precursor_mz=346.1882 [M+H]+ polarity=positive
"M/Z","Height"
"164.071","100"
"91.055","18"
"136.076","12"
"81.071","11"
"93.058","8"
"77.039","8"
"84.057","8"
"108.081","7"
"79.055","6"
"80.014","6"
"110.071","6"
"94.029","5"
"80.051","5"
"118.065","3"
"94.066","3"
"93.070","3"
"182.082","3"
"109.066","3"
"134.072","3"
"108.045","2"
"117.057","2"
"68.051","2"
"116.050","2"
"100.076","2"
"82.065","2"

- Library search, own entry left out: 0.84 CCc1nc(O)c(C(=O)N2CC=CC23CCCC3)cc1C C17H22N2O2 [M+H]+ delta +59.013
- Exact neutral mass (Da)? 345.1801
- Elemental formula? C17H23N5O3
- Major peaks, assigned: 164.071 C9H10NO2+, 136.076 C8H10NO+, 108.081 C7H10N+, 93.058 C6H7N+, 84.057 C3H6N3+
- Which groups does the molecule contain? amide, methoxy, pyrrolidine
- SMILES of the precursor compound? C1C(OC)CN(C(=O)c2noc3c2CCCCC3)C1c1nncn1C
- Which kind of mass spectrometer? Bruker timsTOF Pro 2
- Which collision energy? 60 eV
- CCS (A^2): 184.6
